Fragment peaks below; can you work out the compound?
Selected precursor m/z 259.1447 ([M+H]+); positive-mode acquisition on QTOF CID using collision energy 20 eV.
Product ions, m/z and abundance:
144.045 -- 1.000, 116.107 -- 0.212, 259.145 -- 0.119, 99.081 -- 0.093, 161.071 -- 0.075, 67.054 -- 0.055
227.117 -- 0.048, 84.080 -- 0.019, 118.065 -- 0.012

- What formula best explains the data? C15H18N2O2
- Structure, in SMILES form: COCC(NC(=O)c1c[nH]c2ccccc12)C1CC1
- Can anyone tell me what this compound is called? N-(1-cyclopropyl-2-methoxyethyl)-1H-indole-3-carboxamide
